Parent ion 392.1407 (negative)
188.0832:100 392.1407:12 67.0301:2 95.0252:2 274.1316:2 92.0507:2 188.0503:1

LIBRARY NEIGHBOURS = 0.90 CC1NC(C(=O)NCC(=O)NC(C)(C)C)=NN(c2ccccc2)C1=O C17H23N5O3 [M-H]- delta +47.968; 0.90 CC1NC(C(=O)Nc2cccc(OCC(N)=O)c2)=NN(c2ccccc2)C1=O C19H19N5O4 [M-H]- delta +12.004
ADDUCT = [M-H]-
CANDIDATE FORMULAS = C22H23ClF3N (+2.2 ppm), C17H23N5O4S (+2.3 ppm), C15H31ClF2NO2PS (+2.6 ppm), C20H20ClN7 (+2.8 ppm); 62 CHNOPSFCl formulas within 5 ppm
FORMULA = C17H23N5O4S
PRECURSOR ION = C17H22N5O4S-
FRAGMENTS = 188.0832 C10H10N3O-
SMILES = CC1N=C(C(=O)NCCN2CCS(=O)(=O)CC2)NN(c2ccccc2)C1=O
INSTRUMENT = Orbitrap ID-X
COLLISION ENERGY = NCE 20%
